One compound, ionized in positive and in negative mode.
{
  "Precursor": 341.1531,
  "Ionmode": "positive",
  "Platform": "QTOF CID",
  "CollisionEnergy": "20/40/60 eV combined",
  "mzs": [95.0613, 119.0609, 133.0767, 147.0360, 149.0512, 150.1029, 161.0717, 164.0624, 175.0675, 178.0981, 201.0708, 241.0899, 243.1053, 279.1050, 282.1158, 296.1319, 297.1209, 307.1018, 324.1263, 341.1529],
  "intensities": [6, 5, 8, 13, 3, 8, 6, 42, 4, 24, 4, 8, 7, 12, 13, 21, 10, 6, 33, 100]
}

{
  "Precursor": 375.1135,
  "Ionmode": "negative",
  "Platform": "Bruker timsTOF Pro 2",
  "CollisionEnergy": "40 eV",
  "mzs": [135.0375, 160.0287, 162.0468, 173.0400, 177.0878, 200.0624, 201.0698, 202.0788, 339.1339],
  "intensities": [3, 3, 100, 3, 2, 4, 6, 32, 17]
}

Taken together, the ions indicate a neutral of 340.1458 from 341.1531 as [M+H]+; 340.1441 from 375.1135 as [M+Cl]-.
{"formula": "C17H17FN6O", "fragments": "from the [M+H]+ precursor, 324.1263 C17H15FN5O+; 296.1319 C16H15FN5+; 178.0981 C9H12N3O+; 164.0624 C8H7FN3+; 147.0360 C8H4FN2+", "smiles": "Cn1nccc1C1NC(=O)CCC1Nc1ncnc2ccc(F)cc12"}
